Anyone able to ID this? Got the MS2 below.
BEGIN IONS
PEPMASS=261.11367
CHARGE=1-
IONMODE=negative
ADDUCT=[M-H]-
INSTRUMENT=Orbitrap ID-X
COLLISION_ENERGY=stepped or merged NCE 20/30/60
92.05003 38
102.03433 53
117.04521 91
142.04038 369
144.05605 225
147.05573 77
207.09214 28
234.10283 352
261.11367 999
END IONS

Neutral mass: 262.1218. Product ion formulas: 234.10283 C15H12N3-; 144.05605 C8H6N3-; 142.04038 C8H4N3-; 117.04521 C7H5N2-; 102.03433 C7H4N-; 92.05003 C6H6N-. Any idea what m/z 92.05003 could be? C6H6N-. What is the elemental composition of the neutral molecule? C16H14N4. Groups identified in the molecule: benzene ring, pyridine, pyrimidine. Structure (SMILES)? c1cncc(C2CC2Nc2ncnc3ccccc23)c1.
